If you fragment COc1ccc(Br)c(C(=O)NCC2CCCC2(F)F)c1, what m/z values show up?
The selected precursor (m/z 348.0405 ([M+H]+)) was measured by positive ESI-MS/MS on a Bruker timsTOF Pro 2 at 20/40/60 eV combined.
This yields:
348.0421 17
328.0351 19
241.9822 7
212.9556 100
184.9609 15
169.9374 12
154.9499 7
Collision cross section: 165.2
